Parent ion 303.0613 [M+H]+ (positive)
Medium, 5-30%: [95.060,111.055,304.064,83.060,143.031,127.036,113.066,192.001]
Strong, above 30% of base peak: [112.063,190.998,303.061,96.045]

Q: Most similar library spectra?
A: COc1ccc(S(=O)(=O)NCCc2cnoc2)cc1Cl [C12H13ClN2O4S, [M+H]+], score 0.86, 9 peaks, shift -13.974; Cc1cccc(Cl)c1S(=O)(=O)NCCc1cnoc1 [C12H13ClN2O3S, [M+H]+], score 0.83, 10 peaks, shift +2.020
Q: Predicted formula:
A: C12H12F2N2O3S
Q: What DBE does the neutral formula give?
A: 7
Q: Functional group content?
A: sulfonamide; benzene ring; aryl fluoride
Q: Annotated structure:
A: c1(C)ccc(S(=O)(=O)NCCc2cnoc2)c(F)c1F
Q: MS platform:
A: Bruker timsTOF Pro 2
Q: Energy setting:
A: 20 eV
Q: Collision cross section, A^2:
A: 165.1
